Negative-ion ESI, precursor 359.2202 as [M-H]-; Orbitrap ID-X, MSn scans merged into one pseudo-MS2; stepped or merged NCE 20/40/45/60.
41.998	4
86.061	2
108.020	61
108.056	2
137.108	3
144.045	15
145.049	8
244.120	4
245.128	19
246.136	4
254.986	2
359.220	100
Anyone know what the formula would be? C18H28N6O2
Note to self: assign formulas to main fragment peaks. 246.136 C12H16N5O-; 244.120 C12H14N5O-; 108.020 C4H2N3O-; 41.998 CNO-
Inferred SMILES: Cn1cc(C(=O)Nc2cnn(CCN3CCOCC3)c2)c(C(C)(C)C)n1
